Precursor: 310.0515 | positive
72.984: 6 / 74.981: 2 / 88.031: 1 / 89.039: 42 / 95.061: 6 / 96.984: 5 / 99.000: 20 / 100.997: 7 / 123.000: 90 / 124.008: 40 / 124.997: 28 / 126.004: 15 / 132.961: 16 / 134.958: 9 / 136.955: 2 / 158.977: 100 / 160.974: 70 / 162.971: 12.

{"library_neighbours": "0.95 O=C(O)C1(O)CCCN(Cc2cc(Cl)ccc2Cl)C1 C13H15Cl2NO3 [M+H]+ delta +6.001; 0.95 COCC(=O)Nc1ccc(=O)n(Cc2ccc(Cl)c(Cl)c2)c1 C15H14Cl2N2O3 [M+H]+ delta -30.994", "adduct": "[M+H]+", "candidate_formulas": "C7H12ClF4N5S (+1.3 ppm), C14H13Cl2N3O (+2.1 ppm), C15H13F2NS2 (-4.9 ppm), C17H11NO3S (-5.6 ppm), C8H7F4N7S (+7.3 ppm); 71 CHNOPSFCl formulas within 10 ppm", "formula": "C14H13Cl2N3O", "groups": "amide, benzene ring, aryl chloride", "smiles": "Cc1cnc(C(=O)N(C)Cc2ccc(Cl)c(Cl)c2)cn1", "name": "N-[(3,4-dichlorophenyl)methyl]-N,5-dimethylpyrazine-2-carboxamide", "instrument": "Bruker timsTOF Pro 2", "collision_energy": "60 eV", "ccs": "169.4"}
